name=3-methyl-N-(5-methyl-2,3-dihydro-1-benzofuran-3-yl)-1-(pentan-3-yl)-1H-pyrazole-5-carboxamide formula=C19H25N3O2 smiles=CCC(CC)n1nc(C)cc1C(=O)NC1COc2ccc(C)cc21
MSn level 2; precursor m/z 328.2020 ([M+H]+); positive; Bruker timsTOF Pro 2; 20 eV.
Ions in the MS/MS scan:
109.040 = 65; 126.067 = 100; 133.065 = 10; 328.203 = 6
